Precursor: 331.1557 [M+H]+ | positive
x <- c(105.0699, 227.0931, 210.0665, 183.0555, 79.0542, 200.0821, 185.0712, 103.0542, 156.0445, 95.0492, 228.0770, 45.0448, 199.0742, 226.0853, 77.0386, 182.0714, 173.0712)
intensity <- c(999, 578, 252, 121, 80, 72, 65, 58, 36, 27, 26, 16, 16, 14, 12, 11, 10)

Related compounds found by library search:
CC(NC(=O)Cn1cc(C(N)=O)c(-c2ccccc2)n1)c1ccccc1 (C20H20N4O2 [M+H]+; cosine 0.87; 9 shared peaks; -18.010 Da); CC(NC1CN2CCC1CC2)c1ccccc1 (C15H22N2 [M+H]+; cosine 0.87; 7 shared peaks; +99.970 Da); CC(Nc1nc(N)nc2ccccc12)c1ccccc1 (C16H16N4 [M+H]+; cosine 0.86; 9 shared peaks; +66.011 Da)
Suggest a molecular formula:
C20H18N4O
Product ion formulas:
227.0931 C12H11N4O+; 210.0665 C12H8N3O+; 105.0699 C8H9+; 103.0542 C8H7+; 79.0542 C6H7+
Compound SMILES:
CC(Nc1ncnc2[nH]c(-c3ccc(O)cc3)cc12)c1ccccc1
Which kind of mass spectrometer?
Orbitrap ID-X
CE:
NCE 60%
